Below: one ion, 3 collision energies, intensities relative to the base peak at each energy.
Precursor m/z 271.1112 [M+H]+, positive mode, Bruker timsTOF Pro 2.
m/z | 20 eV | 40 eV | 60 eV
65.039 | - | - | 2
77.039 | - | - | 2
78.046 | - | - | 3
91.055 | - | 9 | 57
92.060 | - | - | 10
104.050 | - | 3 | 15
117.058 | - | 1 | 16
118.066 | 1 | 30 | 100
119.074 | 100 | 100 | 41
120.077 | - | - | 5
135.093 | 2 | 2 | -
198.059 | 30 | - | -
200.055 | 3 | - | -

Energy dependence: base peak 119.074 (C8H9N+) at low CE -> 118.066 (C8H8N+) at high CE.
fragments: 198.059 C9H12NO2S+; 119.074 C8H9N+; 118.066 C8H8N+; 117.058 C8H7N+; 91.055 C7H7+
formula: C12H18N2O3S
smiles: CCC(=O)NC(C)c1ccccc1NS(C)(=O)=O
